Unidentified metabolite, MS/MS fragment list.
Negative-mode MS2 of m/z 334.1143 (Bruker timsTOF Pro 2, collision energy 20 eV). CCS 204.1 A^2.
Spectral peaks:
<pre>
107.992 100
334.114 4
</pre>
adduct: [M-H]-
formula: C18H17N5S
smiles: N#Cc1csc(CNc2ccc(-c3nnc4n3CCCC4)cc2)c1
